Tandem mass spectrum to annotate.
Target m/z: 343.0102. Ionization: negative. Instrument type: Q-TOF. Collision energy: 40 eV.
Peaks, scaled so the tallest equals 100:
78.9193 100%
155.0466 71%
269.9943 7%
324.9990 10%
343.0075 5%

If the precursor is [M-H]-, then M = 343.0102 + 1.0073 = 344.0175 Da.
The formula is C13H14BrFN2O3 (+0.9 ppm, RDBE 7).
Breaking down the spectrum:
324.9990 C13H11BrFN2O2-, loss of water (H2O)
269.9943 C11H10BrFNO-, loss of C2H3NO2
155.0466 C6H7N2O3-, loss of C7H6BrF
78.9193 Br-, loss of C13H13FN2O3; bromide
Structural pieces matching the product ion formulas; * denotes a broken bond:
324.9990 *CCC(C*)(NC(=O)c1cc(F)cc(Br)c1C)C(N)=O
155.0466 *C(=O)NC1(C(N)=O)CCOC1
Verdict: O1CCC(NC(=O)c2cc(F)cc(Br)c2C)(C(N)=O)C1 (formula C13H14BrFN2O3).
